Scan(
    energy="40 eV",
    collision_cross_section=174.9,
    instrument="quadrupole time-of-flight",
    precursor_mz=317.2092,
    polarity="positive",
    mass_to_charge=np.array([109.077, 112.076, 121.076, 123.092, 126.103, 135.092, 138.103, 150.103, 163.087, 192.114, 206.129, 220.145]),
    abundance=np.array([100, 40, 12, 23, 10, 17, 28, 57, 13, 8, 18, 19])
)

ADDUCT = [M+H]+
NEUTRAL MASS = 316.2012
PRECURSOR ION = C16H25N6O+
FRAGMENTS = 150.103 C8H12N3+; 112.076 C6H10NO+; 109.077 C6H9N2+
FORMULA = C16H24N6O
RDBE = 8
GROUPS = amide, secondary amine, pyrrolidine, pyrazole
SMILES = Cc1c(C2CNCC2C(=O)N(C)CCn2cccn2)cnn1C
